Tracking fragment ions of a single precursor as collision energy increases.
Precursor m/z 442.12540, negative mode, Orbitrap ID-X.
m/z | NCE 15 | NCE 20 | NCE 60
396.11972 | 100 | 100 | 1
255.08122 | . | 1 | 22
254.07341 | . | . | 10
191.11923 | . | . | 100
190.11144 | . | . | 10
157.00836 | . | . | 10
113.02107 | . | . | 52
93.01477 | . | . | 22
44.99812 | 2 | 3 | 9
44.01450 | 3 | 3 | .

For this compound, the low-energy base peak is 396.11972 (C18H20F2N3O3S-) and the high-energy base peak is 191.11923 (C11H15N2O-).
- Ion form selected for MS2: [M+HCOO]-
- Which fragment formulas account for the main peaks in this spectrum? 396.11972 C18H20F2N3O3S-, 191.11923 C11H15N2O-, 190.11144 C11H14N2O-, 113.02107 C6H3F2-, 93.01477 C6H2F-
- Write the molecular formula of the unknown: C18H21F2N3O3S
- Tentative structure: N(Cc1ccc(F)cc1F)S(=O)(=O)c1cc2n(c1)CCN(CC(C)C)C2=O
